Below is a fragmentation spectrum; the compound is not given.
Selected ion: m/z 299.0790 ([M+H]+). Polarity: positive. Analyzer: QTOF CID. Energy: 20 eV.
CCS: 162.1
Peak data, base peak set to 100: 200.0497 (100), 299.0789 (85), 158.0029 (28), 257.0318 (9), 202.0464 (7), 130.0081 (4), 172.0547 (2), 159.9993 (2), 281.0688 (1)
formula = C9H13F3N4O2S
smiles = CCCn1c(SCC(=O)NCC(F)(F)F)n[nH]c1=O
